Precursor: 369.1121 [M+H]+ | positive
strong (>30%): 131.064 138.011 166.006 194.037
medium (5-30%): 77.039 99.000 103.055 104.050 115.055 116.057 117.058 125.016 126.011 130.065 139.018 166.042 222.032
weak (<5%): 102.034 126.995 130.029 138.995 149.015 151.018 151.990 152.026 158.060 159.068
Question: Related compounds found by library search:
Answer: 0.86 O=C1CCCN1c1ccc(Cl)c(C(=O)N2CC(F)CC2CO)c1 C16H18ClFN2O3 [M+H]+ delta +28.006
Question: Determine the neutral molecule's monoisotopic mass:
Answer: 368.1040
Question: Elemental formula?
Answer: C19H17ClN4O2
Question: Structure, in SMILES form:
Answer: c1(Cl)ccc(N2CCCC2=O)cc1C(=O)NCc1nc2ccccc2[nH]1
Question: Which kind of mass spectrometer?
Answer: Bruker timsTOF Pro 2
Question: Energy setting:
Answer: 60 eV
Question: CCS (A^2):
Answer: 187.8
